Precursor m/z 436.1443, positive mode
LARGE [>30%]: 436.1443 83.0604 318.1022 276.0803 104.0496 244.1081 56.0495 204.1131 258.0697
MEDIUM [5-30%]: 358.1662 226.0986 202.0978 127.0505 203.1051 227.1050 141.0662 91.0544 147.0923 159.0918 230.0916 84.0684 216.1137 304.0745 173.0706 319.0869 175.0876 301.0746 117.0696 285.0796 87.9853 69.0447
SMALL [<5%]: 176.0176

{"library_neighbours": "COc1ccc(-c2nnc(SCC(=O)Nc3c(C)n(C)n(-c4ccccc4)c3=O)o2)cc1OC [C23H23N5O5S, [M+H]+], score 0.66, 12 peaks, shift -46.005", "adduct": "[M+H]+", "candidate_formulas": "C16H26ClF4N3O2S (0.0 ppm), C17H24F3N5OS2 (-1.0 ppm), C22H21N5O3S (+1.2 ppm), C17H25NO12 (-1.5 ppm), C24H22ClN3O3 (+4.7 ppm); 104 CHNOPSFCl formulas within 5 ppm", "formula": "C22H21N5O3S", "fragments": "318.1022 C14H16N5O2S+, 276.0803 C13H14N3O2S+, 83.0604 C4H7N2+", "diagnostic_ions": "91.0544 = benzyl/tropylium", "smiles": "c1(Cc2nnc(SCC(=O)Nc3c(C)n(C)n(-c4ccccc4)c3=O)o2)ccccc1", "instrument": "Orbitrap ID-X", "collision_energy": "merged NCE 20/30/60"}
